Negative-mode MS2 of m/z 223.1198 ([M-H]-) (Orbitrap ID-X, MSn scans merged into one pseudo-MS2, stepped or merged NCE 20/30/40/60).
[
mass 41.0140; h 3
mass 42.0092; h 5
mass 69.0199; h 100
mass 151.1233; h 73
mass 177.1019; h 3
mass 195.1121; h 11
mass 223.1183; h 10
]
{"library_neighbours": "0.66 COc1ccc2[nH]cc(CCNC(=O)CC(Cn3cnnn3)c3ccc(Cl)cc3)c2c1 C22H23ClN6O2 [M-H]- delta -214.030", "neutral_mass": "224.1273", "formula": "C10H16N4O2", "fragments": "69.0199 CHN4-", "smiles": "O=C(O)CC1(Cn2cnnn2)CCCCC1"}
